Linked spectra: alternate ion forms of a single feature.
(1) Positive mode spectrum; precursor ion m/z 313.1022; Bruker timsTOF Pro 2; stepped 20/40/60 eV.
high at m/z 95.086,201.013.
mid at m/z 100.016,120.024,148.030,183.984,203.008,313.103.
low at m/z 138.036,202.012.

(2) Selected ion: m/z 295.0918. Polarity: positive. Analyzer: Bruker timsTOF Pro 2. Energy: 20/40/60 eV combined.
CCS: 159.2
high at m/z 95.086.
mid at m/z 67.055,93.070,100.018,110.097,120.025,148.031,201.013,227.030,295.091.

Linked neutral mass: 312.0949 from 313.1022 as [M+H]+; 312.0951 from 295.0918 as [M+H-H2O]+
Q: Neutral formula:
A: C14H17FN2O3S
Q: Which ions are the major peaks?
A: from the [M+H]+ precursor, 201.013 C7H6FN2O2S+; 120.024 C7H3FN+; 100.016 C7H2N+; 95.086 C7H11+
Q: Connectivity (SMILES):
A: CC1(CO)CCCC1NS(=O)(=O)c1cccc(F)c1C#N
